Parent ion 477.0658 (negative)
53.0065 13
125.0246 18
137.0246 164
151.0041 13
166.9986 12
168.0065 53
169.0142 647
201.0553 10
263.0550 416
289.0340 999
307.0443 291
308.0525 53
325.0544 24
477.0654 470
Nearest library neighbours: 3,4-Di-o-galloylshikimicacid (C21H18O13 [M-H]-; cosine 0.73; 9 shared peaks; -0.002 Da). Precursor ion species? [M-H]-. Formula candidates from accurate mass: C21H18O13 (-3.5 ppm), C17H14F4N4O8 (-3.6 ppm), C13H18F3N4O10P (+3.8 ppm); 252 CHNOPSFCl formulas within 5 ppm. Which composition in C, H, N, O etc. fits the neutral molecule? C21H18O13. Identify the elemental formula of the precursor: C21H17O13-. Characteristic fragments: 169.0142 = gallate. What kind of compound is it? Benzene and substituted derivatives / Benzoic acids and derivatives. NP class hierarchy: Shikimates and Phenylpropanoids > Phenolic acids (C6-C1) > Gallotannins. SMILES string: O=C(O)C1=CC(OC(=O)c2cc(O)c(O)c(O)c2)C(O)C(OC(=O)c2cc(O)c(O)c(O)c2)C1. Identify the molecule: 3,5-Di-O-galloylshikimic acid. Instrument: Orbitrap ID-X. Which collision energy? NCE 20%.
